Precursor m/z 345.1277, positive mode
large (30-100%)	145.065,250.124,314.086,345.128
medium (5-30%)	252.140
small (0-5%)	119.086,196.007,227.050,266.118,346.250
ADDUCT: [M+H]+
NEUTRAL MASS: 344.1195
FORMULA: C18H20N2O3S
FRAGMENTS: 314.086 C17H16NO3S+; 252.140 C17H18NO+; 250.124 C17H16NO+; 145.065 C10H9O+
SMILES: CNS(=O)(=O)c1ccc(NC(=O)c2ccc3c(c2)CCC3)cc1C
NAME: N-[3-methyl-4-(methylsulfamoyl)phenyl]-2,3-dihydro-1H-indene-5-carboxamide
INSTRUMENT: Bruker timsTOF Pro 2
COLLISION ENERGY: 20 eV
CCS: 190.6
